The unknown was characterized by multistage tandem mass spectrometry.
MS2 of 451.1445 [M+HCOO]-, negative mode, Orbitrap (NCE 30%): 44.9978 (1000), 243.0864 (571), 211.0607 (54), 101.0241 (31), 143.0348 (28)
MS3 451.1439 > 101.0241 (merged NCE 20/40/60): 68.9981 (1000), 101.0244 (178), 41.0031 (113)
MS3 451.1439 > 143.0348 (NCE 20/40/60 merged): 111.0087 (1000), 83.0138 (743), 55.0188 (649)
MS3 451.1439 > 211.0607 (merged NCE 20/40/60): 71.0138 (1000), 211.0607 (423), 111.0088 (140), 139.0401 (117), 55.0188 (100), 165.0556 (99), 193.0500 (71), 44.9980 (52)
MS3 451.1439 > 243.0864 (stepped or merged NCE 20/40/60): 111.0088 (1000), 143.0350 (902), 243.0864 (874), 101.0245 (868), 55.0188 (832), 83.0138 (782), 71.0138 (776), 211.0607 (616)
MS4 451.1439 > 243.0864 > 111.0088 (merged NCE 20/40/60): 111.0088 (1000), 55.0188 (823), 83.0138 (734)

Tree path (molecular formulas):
C18H27O13- -(C14H22O10)-> C4H5O3-
C18H27O13- -(C12H20O9)-> C6H7O4-
C18H27O13- -(C8H16O8)-> C10H11O5-
C18H27O13- -(C7H12O7)-> C11H15O6- -(C6H12O3)-> C5H3O3-
1. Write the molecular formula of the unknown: C17H26O11
2. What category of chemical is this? Prenol lipids / Terpene glycosides
3. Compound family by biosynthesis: Terpenoids / Monoterpenoids / Iridoids monoterpenoids
4. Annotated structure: COC(=O)C1=COC(OC2OC(CO)C(O)C(O)C2O)C2C(C)C(O)C(O)C12
5. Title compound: 6beta-hydroxyloganin
6. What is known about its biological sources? Nyctanthes arbor-tristis, Citharexylum spinosum and others
